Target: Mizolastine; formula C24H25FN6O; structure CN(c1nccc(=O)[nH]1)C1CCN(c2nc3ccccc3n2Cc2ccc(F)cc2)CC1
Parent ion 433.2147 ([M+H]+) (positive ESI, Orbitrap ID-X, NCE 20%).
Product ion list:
109.0448,0.063
119.0855,0.165
120.0889,0.092
135.0804,0.050
160.0871,0.043
165.0897,0.040
198.1025,0.034
199.1105,0.066
254.1093,0.038
308.1562,0.552
433.2147,1.000
